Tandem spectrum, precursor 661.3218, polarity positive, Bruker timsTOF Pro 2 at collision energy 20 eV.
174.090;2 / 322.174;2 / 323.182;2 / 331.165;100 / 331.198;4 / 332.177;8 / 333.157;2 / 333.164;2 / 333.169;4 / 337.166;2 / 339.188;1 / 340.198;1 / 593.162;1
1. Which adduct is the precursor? [2M+H]+
2. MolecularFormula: C18H22N2O4
3. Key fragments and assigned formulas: 331.165 C18H23N2O4+
4. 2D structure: CC(NC(=O)C1CC(=O)N(CC2CC2)C1)(C(=O)O)c1ccccc1
5. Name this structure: 2-{[1-(cyclopropylmethyl)-5-oxopyrrolidin-3-yl]formamido}-2-phenylpropanoic acid
